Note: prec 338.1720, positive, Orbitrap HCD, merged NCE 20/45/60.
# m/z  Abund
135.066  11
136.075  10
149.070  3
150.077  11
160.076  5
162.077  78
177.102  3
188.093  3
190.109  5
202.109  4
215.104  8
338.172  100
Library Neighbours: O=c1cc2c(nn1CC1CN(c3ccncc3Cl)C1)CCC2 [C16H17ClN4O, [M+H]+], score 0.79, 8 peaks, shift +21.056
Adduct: [M+H]+
Formula: C17H19N7O
Smiles: Cc1nnc2ccc(N3CC(Cn4nc5c(cc4=O)CCC5)C3)nn12
